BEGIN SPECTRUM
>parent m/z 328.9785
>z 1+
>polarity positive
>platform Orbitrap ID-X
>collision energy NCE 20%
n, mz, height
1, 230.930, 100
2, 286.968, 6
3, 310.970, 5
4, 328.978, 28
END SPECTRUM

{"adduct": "[M+H]+", "formula": "C11H9IN2O2", "smiles": "c1(C(=O)Nc2cc(C)on2)cccc(I)c1"}
